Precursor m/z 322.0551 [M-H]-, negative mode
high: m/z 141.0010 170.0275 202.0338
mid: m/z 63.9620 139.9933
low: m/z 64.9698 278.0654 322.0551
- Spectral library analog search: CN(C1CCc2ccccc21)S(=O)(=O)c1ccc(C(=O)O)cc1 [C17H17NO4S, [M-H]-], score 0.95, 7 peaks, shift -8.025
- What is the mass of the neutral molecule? 323.0628
- what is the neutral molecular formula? C15H14FNO4S
- Exercise: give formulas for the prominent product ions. 202.0338 C8H9FNO2S-; 170.0275 C7H8NO2S-; 141.0010 C6H5O2S-; 139.9933 C6H4O2S-; 64.9698 HO2S-; 63.9620 O2S-
- Compound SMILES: CN(Cc1ccc(F)cc1)S(=O)(=O)c1ccc(C(=O)O)cc1
- Instrument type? Orbitrap ID-X
- CE: 30% (normalized)
